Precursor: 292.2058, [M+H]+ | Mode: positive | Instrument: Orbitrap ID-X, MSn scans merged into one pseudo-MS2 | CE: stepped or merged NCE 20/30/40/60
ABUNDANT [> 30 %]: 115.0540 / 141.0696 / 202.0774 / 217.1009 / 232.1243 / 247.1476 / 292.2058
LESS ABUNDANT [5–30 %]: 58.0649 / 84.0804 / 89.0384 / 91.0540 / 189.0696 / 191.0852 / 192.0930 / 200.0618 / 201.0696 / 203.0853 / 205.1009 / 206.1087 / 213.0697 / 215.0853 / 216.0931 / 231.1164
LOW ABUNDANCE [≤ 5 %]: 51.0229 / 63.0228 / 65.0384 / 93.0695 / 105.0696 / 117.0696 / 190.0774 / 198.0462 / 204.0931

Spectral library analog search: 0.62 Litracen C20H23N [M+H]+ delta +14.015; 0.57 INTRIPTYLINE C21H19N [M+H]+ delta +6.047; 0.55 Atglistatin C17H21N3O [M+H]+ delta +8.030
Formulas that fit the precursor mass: C21H25N (-0.6 ppm), C11H23F2N7 (+0.8 ppm), C13H29N3O2S (+1.6 ppm), C18H26FNO (-4.5 ppm)
Proposed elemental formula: C21H25N
Can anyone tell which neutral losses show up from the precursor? C2H7N (dimethylamine or ethylamine) to 247.1476
Based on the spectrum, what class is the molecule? Benzenoids / Anthracenes
Groups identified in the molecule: tertiary amine, benzene ring
Please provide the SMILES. CN(C)CCC=C1c2ccccc2C(C)(C)c2ccccc21
Substance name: Melitracen
